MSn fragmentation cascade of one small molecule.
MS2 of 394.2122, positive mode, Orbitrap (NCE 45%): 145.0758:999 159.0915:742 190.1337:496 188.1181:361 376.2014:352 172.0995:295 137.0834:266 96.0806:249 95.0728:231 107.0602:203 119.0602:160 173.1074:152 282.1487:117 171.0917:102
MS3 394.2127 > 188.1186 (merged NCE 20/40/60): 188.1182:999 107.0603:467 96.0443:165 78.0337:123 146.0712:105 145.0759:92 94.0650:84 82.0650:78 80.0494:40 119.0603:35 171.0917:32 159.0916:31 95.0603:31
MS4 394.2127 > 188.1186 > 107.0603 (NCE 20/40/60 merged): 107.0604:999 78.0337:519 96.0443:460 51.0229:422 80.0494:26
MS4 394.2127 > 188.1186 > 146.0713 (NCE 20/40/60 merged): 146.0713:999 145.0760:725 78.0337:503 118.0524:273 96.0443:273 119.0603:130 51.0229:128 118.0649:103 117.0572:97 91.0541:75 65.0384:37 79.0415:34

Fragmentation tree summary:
C23H28N3O3+ -(C12H14O3)-> C11H14N3+ -(C5H7N)-> C6H7N2+
C23H28N3O3+ -(C12H14O3)-> C11H14N3+ -(C3H6)-> C8H8N3+
So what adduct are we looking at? [M+H]+
Provide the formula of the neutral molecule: C23H27N3O3
SMILES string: CC1(C)Cc2cccc(OCC(=O)N3CCC4CN(c5ccccn5)CC43)c2O1
